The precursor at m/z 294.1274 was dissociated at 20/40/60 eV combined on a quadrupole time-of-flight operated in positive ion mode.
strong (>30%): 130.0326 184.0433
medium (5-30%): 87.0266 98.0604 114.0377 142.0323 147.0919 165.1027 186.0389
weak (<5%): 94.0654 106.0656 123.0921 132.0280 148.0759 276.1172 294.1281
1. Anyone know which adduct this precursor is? [M+H]+
2. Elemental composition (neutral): C14H19N3O2S
3. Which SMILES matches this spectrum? Cc1sc(=O)n(CCC(=O)NCCn2cccc2)c1C
4. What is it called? 3-(4,5-dimethyl-2-oxo-2,3-dihydro-1,3-thiazol-3-yl)-N-[2-(1H-pyrrol-1-yl)ethyl]propanamide
